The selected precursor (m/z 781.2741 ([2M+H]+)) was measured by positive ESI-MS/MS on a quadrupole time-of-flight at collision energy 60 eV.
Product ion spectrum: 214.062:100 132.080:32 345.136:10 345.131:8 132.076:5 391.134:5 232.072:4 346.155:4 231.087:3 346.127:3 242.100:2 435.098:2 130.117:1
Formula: C21H18N4O4. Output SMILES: NC(=O)c1cc(C(=O)N2Cc3ccccc3CC2C(=O)O)nn1-c1ccccc1.
